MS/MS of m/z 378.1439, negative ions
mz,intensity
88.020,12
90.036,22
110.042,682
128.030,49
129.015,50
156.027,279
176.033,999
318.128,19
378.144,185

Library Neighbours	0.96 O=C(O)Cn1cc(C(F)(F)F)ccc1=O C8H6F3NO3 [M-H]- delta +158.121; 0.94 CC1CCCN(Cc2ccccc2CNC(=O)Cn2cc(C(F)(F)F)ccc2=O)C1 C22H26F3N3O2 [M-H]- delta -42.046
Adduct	[M-H]-
Formula	C19H20F3N3O2
Precursor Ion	C19H19F3N3O2-
Fragments	176.033 C7H5F3NO-, 156.027 C7H4F2NO-, 128.030 C6H4F2N-
Rdbe	10
Smiles	O=c1ccc(C(F)(F)F)cn1CC(=O)NCCN1CCc2ccccc2C1
Instrument	Bruker timsTOF Pro 2
Collision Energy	stepped 20/40/60 eV
Ccs	189.5
